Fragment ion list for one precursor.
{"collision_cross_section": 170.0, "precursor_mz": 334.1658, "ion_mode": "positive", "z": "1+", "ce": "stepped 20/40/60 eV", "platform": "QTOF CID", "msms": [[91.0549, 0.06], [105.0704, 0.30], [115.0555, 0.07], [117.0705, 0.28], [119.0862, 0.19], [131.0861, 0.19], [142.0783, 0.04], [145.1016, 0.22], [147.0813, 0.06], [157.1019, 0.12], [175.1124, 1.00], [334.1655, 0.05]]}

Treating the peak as [M+H]+ leaves a neutral of 334.1658 - 1.0073 = 333.1585 Da.
With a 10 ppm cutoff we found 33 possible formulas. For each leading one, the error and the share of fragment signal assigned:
C18H23NO5 +2.7 ppm, 97%
C16H20FN5O2 -4.7 ppm, 100%
C17H24N3O2P -6.3 ppm, 100%
No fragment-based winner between C18H23NO5 and C16H20FN5O2; C18H23NO5 is assigned (+2.7 ppm, RDBE 8).
The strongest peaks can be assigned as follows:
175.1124 C12H15O+, loss of C6H9NO4
145.1016 C11H13+, loss of C7H11NO5
119.0862 C9H11+, loss of C9H13NO5
117.0705 C9H9+, loss of C9H15NO5
105.0704 C8H9+, loss of C10H15NO5
Portions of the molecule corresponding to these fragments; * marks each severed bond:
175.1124 *C1(c2ccc(C)cc2)CCOCC1
We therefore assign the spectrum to Cc1ccc(C2(C(=O)N3CCOC(C(=O)O)C3)CCOCC2)cc1, a compound of formula C18H23NO5.
